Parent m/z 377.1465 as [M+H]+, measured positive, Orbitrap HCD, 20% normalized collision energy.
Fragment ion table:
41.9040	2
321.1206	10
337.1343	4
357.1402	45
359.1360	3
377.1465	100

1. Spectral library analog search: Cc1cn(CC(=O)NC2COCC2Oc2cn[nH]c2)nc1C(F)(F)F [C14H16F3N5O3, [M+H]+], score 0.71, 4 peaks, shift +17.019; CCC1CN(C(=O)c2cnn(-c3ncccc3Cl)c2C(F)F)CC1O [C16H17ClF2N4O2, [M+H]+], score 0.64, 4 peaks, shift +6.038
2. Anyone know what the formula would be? C20H19F3N2O2
3. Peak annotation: 357.1402 C20H19F2N2O2+; 337.1343 C20H18FN2O2+; 321.1206 C17H16F3N2O+
4. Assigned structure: CCC(=O)N1CCCc2ccc(NC(=O)c3ccccc3C(F)(F)F)cc21
